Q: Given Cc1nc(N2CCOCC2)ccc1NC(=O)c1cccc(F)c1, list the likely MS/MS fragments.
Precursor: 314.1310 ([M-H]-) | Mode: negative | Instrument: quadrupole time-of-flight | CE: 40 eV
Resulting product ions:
# dominant (>30%)
95.030 [C6H4F-], 149.036, 256.089 [C14H11FN3O-], 268.089 [C15H11FN3O-], 314.131 [C17H17FN3O2-]
# intermediate (5-30%)
75.024 [C6H3-], 121.041, 172.052 [C9H6N3O-], 174.068, 218.093 [C11H12N3O2-], 238.079 [C14H9FN3-], 250.081, 266.109 [C16H13FN3-], 278.110 [C17H13FN3-], 296.120 [C17H15FN3O-]
